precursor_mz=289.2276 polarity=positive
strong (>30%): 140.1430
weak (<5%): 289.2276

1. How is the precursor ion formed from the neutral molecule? [M+H]+
2. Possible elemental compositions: C18H28N2O (+0.6 ppm), C15H29FN2O2 (-3.4 ppm)
3. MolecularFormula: C18H28N2O
4. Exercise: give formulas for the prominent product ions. 140.1430 C9H18N+
5. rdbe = 6
6. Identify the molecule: Levobupivacaine
7. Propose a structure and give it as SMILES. CCCCN1CCCCC1C(=O)Nc1c(C)cccc1C
8. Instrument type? Orbitrap ID-X
9. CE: 30% (normalized)
